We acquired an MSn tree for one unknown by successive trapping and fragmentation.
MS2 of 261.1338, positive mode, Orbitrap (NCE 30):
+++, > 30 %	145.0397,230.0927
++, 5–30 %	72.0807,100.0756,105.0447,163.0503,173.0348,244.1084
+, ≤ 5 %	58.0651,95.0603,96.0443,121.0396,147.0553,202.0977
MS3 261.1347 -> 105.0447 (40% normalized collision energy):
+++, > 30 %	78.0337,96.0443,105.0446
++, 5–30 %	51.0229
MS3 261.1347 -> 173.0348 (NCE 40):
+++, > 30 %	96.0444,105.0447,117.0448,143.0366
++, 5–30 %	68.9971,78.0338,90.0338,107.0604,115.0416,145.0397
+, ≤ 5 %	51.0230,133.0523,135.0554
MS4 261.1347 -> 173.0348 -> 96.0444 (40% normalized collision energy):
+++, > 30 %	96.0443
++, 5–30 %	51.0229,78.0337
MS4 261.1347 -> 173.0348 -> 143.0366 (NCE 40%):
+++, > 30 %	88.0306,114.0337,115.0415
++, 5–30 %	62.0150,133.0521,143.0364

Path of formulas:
C13H17N4O2+ -(C7H12N2O2)-> C6H5N2+
C13H17N4O2+ -(C4H12N2)-> C9H5N2O2+ -(NO)-> C9H5NO+
1. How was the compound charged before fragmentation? [M+H]+
2. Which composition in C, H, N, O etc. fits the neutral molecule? C13H16N4O2
3. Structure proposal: CNC(C)CNC(=O)c1cc(-c2ccccn2)no1
